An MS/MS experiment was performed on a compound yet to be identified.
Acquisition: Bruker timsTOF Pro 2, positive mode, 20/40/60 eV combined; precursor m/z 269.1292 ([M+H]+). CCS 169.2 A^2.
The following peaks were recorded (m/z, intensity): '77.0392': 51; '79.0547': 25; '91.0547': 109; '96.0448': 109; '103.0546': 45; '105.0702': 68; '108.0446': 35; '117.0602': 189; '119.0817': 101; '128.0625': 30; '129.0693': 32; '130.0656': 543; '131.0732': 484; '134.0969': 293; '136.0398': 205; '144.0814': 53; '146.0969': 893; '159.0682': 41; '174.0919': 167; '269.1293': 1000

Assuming [M+H]+, what neutral mass results? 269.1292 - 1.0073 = 268.1219 Da.
Candidates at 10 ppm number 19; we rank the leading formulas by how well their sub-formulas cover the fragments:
C13H17FN2O3 -1.5 ppm, 94%
C16H16N2O2 +2.8 ppm, 94%
C13H20N2O2S -9.8 ppm, 94%
C9H13FN8O +8.5 ppm, 85%
Candidate C16H16N2O2 preferred (+2.8 ppm, RDBE 10); candidates such as C13H17FN2O3 achieve the same coverage only with more heteroatom kinds.
MS2 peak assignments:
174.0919 C11H12NO+, loss of C5H5NO
146.0969 C10H12N+, loss of C6H5NO2
136.0398 C7H6NO2+, loss of C9H11N
134.0969 C9H12N+, loss of C7H5NO2
131.0732 C9H9N+, loss of C7H8NO2
130.0656 C9H8N+, loss of C7H9NO2
96.0448 C5H6NO+, loss of C11H11NO
For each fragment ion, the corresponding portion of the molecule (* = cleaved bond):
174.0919 *CC(=O)N1CCc2cc(C)ccc21
136.0398 *C(=O)COc1cccnc1
134.0969 *N1CCc2cc(C)ccc21
131.0732 *N1CCc2cc(C)ccc21
The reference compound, Cc1ccc2c(c1)CCN2C(=O)COc1cccnc1, has the formula C16H16N2O2.
